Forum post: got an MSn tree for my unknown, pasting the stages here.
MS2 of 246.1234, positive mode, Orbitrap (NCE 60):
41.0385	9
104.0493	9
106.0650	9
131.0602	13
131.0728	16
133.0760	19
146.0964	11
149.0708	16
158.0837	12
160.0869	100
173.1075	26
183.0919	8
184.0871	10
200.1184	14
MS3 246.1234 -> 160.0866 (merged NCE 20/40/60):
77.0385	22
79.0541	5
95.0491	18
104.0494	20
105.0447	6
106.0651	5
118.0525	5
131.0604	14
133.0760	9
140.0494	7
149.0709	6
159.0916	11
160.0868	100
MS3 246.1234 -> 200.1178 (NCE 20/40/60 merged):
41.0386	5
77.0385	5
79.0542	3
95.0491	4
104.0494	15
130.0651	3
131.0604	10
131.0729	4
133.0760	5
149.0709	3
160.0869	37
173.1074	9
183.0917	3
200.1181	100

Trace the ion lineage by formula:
C13H16N3O2+ -(C4H6O2)-> C9H10N3+
C13H16N3O2+ -(CH2O2)-> C12H14N3+
1. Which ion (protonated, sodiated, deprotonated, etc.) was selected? [M+H]+
2. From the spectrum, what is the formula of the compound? C13H15N3O2
3. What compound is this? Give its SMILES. Cc1cc(C)c2c(C3CC3)nn(CC(=O)O)c2n1
